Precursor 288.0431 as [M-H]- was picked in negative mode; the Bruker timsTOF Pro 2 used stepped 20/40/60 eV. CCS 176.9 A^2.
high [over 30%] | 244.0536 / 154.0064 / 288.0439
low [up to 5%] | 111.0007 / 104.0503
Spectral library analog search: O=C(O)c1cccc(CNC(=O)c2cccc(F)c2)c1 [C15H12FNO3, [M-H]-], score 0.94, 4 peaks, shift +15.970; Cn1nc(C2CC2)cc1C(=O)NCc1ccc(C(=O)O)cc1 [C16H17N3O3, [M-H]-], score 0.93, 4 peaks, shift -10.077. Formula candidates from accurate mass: C15H12ClNO3 (-0.7 ppm), C10H21Cl2NS2 (+3.9 ppm), C8H14F2NO6P (-8.0 ppm); 52 CHNOPSFCl formulas within 10 ppm. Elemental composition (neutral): C15H12ClNO3. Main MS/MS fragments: 244.0536 C14H11ClNO-, 154.0064 C7H5ClNO-. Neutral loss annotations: CO2 (carbon dioxide) to 244.0536. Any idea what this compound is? 3-{[(4-chlorophenyl)formamido]methyl}benzoic acid. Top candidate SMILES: O=C(O)c1cccc(CNC(=O)c2ccc(Cl)cc2)c1.
